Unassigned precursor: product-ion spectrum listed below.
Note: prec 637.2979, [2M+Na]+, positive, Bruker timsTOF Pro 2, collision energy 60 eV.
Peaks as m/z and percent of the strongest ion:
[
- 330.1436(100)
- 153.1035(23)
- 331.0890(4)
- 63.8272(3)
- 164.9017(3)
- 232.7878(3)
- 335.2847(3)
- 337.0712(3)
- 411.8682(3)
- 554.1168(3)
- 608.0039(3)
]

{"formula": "C15H21N3O4", "smiles": "CC1(C(=O)O)CCN(C(=O)CCCc2nc(C3CC3)no2)C1"}
